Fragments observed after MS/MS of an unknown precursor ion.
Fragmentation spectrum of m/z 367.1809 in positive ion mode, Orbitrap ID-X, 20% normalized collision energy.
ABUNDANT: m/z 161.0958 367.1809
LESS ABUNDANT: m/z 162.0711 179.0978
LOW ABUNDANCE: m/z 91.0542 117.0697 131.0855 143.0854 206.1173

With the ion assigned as [M+H]+, the free molecule has mass 367.1809 - 1.0073 = 366.1736.
Of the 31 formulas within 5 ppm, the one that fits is C22H23FN2O2 (-2.0 ppm, RDBE 12).
Taking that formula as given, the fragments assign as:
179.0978 C10H12FN2+, loss of C12H12O2
162.0711 C10H9FN+, loss of C12H15NO2
161.0958 C11H13O+, loss of C11H11FN2O
143.0854 C11H11+, loss of C11H13FN2O2
Which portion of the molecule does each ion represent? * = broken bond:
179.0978 *NCCc1c[nH]c2ccc(F)cc12
162.0711 *CCc1c[nH]c2ccc(F)cc12
161.0958 *C1(c2ccccc2)CCOCC1
Structure: O=C(NCCc1c[nH]c2ccc(F)cc12)C1(c2ccccc2)CCOCC1 (C22H23FN2O2).
